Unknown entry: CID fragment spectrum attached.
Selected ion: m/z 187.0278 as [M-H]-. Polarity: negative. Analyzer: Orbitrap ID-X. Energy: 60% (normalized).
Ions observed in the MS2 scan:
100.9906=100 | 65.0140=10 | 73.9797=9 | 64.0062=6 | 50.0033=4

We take [M-H]-, so the intact neutral weighs 187.0278 + 1.0073 = 188.0351 Da.
5 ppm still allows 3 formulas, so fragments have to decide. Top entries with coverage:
C6H9N2O3P 0.0 ppm, 100%
C7H9ClN2O2 -1.0 ppm, 100%
C5H5FN4O3 +2.7 ppm, 16%
Fragment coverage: C7H9ClN2O2 equals C6H9N2O3P. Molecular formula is C7H9ClN2O2 (-1.0 ppm, RDBE 4).
Main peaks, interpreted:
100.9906 C3H2ClN2-, loss of C4H6O2
65.0140 C3HN2-, loss of C4H7ClO2
64.0062 C3N2-, loss of C4H8ClO2
50.0033 C3N-, loss of C4H8ClNO2
Q: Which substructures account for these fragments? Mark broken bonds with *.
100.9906 *n1cc(Cl)cn1
65.0140 *c1cnn(*)c1
64.0062 *c1cnn(*)c1
Structure: CCC(C(=O)O)n1cc(Cl)cn1 (C7H9ClN2O2).
